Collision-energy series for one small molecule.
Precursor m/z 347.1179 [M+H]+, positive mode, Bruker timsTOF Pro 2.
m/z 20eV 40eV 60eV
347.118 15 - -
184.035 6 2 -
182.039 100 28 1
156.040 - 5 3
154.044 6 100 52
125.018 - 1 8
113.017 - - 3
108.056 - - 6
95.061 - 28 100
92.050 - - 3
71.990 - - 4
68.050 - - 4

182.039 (C7H8N3OS+) rules the low-energy spectrum, and 95.061 (C5H7N2+) rules the high-energy one.
Question: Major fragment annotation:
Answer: 182.039 C7H8N3OS+, 154.044 C6H8N3S+, 95.061 C5H7N2+
Question: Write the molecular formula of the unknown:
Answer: C16H18N4O3S
Question: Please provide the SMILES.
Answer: Nc1cc(C)nc(SCC(=O)Nc2ccc3c(c2)OCCCO3)n1
